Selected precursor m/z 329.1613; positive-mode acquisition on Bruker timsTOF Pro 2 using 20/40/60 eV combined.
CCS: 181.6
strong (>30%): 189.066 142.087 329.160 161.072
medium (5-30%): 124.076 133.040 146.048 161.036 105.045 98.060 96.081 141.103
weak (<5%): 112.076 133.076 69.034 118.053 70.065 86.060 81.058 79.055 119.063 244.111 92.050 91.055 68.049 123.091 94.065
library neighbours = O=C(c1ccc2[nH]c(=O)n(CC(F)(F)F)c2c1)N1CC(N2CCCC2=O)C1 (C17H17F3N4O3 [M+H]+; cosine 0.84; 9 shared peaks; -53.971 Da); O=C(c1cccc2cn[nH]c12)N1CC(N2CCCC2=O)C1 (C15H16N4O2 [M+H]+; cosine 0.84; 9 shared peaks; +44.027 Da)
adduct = [M+H]+
formula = C17H20N4O3
rdbe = 10
smiles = O=C(c1ccc2[nH]c(=O)n(CC)c2c1)N1CC(N2CCCC2=O)C1
name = 1-ethyl-6-[3-(2-oxopyrrolidin-1-yl)azetidine-1-carbonyl]-2,3-dihydro-1H-1,3-benzodiazol-2-one
